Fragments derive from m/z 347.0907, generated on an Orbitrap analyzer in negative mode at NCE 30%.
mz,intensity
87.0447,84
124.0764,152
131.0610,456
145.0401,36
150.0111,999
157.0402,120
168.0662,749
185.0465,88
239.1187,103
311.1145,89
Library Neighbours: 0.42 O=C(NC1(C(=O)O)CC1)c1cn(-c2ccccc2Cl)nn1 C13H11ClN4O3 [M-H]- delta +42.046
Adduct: [M-H]-
Neutral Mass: 348.0989
Candidate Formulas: C14H13FN6O4 (-0.7 ppm), C11H26Cl2N4S2 (+1.1 ppm), C19H15F3O3 (+1.9 ppm), C16H17ClN4O3 (-2.7 ppm), C13H17F5O5 (-4.7 ppm); 55 CHNOPSFCl formulas within 5 ppm
Formula: C16H17ClN4O3
Fragments: 168.0662 C8H10NO3-, 157.0402 C9H5N2O-, 124.0764 C7H10NO-
Rdbe: 10
Smiles: C1(NC(=O)c2cnnn2-c2ccccc2Cl)CCC(C(=O)O)CC1
